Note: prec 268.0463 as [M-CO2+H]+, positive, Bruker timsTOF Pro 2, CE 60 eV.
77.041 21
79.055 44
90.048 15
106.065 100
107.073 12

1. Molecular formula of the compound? C13H13NO4S2
2. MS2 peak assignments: 107.073 C7H9N+, 106.065 C7H8N+, 90.048 C7H6+, 79.055 C6H7+
3. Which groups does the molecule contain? carboxylic acid; aniline nitrogen; sulfonamide; benzene ring; thiophene
4. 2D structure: Cc1ccc(S(=O)(=O)Nc2ccc(C(=O)O)c(C)c2)s1
